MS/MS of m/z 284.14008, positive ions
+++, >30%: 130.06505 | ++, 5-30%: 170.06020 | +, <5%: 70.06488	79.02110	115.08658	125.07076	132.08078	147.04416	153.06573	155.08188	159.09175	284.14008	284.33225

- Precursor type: [M+H]+
- Deduce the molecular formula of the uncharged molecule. C16H17N3O2
- Class-specific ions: 159.09175 = tryptophan immonium; 130.06505 = indolylmethyl (quinolinium); 70.06488 = pyrrolinium (proline/pyrrolidine immonium)
- SMILES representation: N12CCCC1C(=O)NC(Cc1c[nH]c3ccccc13)C2=O
- Dominant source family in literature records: Trichocomaceae
- Instrument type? Orbitrap ID-X
- CE: 30% (normalized)
